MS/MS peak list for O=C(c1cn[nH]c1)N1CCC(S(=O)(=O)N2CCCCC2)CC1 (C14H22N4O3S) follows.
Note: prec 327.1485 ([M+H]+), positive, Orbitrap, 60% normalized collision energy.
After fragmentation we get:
mz: 55.0540, 56.0492, 84.0805, 86.0961, 95.0237, 98.0961
rel_int: 4, 5, 28, 15, 100, 2
label: C4H7+, C3H6N+, C5H10N+, C5H12N+, C4H3N2O+, -
